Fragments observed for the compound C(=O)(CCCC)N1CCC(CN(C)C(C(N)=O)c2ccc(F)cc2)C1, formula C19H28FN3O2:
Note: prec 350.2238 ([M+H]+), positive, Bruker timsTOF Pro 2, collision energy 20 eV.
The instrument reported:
> 30 %	152.087 [C9H11FN+]; 305.203 [C18H26FN2O+]; 350.224 [C19H29FN3O2+]
5–30 %	124.056 [C7H7FN+]; 152.051 [C8H7FNO+]; 199.181 [C11H23N2O+]
≤ 5 %	109.045 [C7H6F+]; 154.123 [C9H16NO+]; 197.165 [C11H21N2O+]; 266.166 [C14H21FN3O+]; 330.217 [C19H28N3O2+]
